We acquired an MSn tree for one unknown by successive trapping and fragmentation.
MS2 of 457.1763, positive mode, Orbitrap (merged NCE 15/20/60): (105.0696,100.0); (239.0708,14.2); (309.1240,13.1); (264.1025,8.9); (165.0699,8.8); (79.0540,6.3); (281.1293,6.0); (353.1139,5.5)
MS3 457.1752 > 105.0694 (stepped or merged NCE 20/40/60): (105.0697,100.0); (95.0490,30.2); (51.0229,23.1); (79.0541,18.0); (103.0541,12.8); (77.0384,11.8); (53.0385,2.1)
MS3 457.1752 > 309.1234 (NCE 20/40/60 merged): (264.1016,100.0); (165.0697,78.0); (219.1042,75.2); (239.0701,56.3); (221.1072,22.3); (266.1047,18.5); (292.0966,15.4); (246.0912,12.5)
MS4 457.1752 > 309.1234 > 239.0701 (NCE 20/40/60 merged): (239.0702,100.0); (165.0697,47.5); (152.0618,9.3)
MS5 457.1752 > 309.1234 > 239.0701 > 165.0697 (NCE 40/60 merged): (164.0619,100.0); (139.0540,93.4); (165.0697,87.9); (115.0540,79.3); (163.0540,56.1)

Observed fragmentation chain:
C27H25N2O5+ -(C19H16N2O5)-> C8H9+
C27H25N2O5+ -(C9H8O2)-> C18H17N2O3+
adduct	[M+H]+
formula	C27H24N2O5
smiles	Cc1noc(-c2ccc(-c3ccc(CC(=O)O)cc3)cc2)c1NC(=O)OC(C)c1ccccc1
